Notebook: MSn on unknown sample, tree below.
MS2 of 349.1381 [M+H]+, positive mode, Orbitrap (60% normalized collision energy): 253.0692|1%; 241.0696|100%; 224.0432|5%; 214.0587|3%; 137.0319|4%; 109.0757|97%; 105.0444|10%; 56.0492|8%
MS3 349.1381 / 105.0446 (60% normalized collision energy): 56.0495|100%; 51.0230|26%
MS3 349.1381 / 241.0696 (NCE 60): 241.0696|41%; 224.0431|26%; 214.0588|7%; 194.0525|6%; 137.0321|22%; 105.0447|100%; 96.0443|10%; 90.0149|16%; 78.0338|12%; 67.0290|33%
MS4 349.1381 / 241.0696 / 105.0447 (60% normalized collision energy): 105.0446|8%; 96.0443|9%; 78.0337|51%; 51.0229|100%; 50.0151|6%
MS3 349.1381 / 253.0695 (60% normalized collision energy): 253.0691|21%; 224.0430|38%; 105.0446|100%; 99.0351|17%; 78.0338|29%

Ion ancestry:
C16H16F3N6+, minus C10H11F3N4 gives C6H5N2+
C16H16F3N6+, minus C6H8N2 gives C10H8F3N4+, minus C4H3F3N2 gives C6H5N2+
C16H16F3N6+, minus C5H8N2 gives C11H8F3N4+
1. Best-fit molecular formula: C16H15F3N6
2. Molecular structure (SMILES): Cc1c(CNc2cc(C(F)(F)F)nc(-c3cccnc3)n2)cnn1C
